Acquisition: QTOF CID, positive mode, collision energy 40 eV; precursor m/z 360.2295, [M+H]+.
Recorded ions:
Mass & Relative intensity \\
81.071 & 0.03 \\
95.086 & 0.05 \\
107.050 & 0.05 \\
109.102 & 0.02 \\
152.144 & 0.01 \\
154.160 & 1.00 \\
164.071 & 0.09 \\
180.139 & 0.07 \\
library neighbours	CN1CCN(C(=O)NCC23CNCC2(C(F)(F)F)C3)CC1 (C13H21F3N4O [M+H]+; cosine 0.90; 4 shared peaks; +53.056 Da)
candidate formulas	C20H29N3O3 (+3.7 ppm), C17H33N3O3S (-5.7 ppm), C17H30F5NO (-7.0 ppm), C13H26FN9O2 (+8.0 ppm); 27 CHNOPSFCl formulas within 10 ppm
formula	C20H29N3O3
precursor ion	C20H30N3O3+
fragments	180.139 C11H18NO+; 164.071 C9H10NO2+; 154.160 C10H20N+
smiles	NC(=O)COc1cccc(CNC(=O)N2CCC(C3CCCC3)CC2)c1
